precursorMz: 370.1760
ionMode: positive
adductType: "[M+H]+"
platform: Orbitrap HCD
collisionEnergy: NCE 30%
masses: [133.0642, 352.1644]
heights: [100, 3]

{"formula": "C20H23N3O4", "smiles": "n1(C)cc(C(=O)N2CCOCC2)cc(NC(=O)c2ccc(C)c(C)c2)c1=O"}
